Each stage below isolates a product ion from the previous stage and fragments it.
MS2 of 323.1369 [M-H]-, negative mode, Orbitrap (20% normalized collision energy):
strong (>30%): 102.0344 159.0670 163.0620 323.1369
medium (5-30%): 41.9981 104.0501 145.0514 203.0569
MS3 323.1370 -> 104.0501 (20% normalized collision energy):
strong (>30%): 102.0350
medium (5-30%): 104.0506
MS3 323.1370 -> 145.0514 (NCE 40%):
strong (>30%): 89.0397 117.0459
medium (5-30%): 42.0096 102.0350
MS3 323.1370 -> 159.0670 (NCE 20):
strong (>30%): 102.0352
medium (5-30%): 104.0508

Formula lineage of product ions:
C15H15N8O- -(C8H10N4O)-> C7H5N4-
C15H15N8O- -(C7H8N4O)-> C8H7N4-
- Which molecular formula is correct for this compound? C15H16N8O
- SMILES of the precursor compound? O=C(Cn1nnc(-c2ccccc2)n1)NC1CCc2ncnn2C1
